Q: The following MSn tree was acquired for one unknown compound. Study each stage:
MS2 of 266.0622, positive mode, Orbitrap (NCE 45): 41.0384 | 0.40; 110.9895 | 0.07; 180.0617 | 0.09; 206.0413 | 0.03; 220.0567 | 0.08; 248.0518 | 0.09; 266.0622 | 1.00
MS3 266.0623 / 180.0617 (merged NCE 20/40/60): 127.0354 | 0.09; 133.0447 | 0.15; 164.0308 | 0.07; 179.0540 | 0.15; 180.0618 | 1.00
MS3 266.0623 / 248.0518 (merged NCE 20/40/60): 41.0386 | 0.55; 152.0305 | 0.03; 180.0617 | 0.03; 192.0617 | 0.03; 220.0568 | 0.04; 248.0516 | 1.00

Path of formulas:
C13H10F2NO3+, minus C3H2O3 gives C10H8F2N+
C13H10F2NO3+, minus H2O gives C13H8F2NO2+
{"adduct": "[M+H]+", "formula": "C13H9F2NO3", "smiles": "O=C(O)c1cn(C2CC2)c2cc(F)c(F)cc2c1=O"}
